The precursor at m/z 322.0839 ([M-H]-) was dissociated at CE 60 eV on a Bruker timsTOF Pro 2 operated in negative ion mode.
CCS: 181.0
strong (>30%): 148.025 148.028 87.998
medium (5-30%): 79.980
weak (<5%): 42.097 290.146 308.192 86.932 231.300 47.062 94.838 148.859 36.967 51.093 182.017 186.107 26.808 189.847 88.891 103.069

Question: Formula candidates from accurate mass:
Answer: C12H16F3N3O2S (-1.1 ppm), C9H17N5O6S (+3.8 ppm), C9H15ClF5N5 (-7.5 ppm), C7H14ClF4N7O (+8.4 ppm); 62 CHNOPSFCl formulas within 10 ppm
Question: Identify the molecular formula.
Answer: C12H16F3N3O2S
Question: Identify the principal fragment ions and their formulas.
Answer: 79.980 H2NO2S-
Question: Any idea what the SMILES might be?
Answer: O=S(=O)(NCC1CCc2nc(C(F)(F)F)cn2C1)C1CC1
